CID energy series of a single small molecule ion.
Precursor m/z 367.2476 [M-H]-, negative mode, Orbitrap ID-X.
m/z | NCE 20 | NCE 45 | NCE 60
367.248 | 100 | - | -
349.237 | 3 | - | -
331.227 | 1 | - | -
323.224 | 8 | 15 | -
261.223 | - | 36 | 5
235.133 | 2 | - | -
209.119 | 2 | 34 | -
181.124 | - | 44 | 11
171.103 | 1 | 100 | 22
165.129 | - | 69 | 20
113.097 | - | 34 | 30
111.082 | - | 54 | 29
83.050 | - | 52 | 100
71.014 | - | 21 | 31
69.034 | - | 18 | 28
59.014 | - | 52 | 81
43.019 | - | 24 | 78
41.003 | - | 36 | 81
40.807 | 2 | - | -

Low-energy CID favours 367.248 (C21H35O5-), whereas high-energy CID favours 83.050 (C5H7O-).
Which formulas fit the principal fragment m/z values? 323.224 C19H31O4-, 261.223 C18H29O-, 209.119 C12H17O3-, 181.124 C11H17O2-, 171.103 C9H15O3-, 165.129 C11H17O-, 113.097 C7H13O-, 111.082 C7H11O-
Formula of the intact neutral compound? C21H36O5
Any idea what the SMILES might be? CCCCCC(C)(O)C=CC1C(O)CC(O)C1CC=CCCCC(=O)O
Which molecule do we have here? Carboprost
